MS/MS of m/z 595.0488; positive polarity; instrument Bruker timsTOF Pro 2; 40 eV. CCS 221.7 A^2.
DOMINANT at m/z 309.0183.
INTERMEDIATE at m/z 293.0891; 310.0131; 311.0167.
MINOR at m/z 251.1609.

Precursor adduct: [2M+Na]+
Chemical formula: C10H11ClN4O2S
